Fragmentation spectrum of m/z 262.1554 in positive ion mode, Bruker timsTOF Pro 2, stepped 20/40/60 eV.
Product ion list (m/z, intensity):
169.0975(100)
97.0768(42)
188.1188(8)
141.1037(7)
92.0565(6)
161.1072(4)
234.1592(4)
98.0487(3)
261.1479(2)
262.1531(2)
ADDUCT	[M+H-CH3OH]+
FORMULA	C15H23N3O3
SMILES	COC(OC)C(=O)N1CCN(CCc2ccncc2)CC1
